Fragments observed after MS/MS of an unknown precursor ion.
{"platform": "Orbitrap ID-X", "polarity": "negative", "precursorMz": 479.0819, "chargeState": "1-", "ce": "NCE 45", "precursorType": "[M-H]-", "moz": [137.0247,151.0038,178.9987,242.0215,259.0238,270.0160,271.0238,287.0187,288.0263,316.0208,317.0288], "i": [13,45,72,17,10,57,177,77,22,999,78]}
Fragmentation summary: 317.0288 C15H9O8-; 316.0208 C15H8O8-; 287.0187 C14H7O7-; 271.0238 C14H7O6-; 270.0160 C14H6O6-; 151.0038 C7H3O4-. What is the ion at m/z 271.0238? C14H7O6-. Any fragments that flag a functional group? 151.0038 = flavonoid A-ring RDA ion (1,3A-). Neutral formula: C21H20O13. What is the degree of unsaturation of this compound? 12. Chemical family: Phenylpropanoids and polyketides > Flavonoids > Flavonoid glycosides. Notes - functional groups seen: phenol, alcohol, glycoside, benzene ring. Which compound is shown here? myricetin-3-O-hexoside. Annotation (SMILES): O=c1c(OC2OC(CO)C(O)C(O)C2O)c(-c2cc(O)c(O)c(O)c2)oc2cc(O)cc(O)c12.
